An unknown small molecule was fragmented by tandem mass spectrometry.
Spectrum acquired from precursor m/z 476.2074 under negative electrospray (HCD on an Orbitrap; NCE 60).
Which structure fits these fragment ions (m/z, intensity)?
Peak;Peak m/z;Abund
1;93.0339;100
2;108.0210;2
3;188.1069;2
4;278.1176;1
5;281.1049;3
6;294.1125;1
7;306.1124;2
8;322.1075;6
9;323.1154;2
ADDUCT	[M-H]-
FORMULA	C28H31NO6
GROUPS	ester, ketone, phenol, methoxy, benzene ring
SMILES	COc1ccc(C2C(C(=O)OCCOc3ccccc3)=C(C)NC3=C2C(=O)CC(C)(C)C3)cc1O
